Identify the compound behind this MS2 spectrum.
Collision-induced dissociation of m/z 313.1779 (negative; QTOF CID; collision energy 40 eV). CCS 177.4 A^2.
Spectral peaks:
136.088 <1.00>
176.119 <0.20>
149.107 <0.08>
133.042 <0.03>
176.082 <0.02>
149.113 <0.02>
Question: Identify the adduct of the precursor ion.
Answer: [M-H]-
Question: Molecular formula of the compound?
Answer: C16H22N6O
Question: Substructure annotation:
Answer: lactam; pyrazole; pyrimidine
Question: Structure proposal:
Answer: Cn1cc(C2NC(=O)CCC2Nc2ccnc(C(C)C)n2)cn1
Question: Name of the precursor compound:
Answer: (5R,6S)-6-(1-methyl-1H-pyrazol-4-yl)-5-{[2-(propan-2-yl)pyrimidin-4-yl]amino}piperidin-2-one
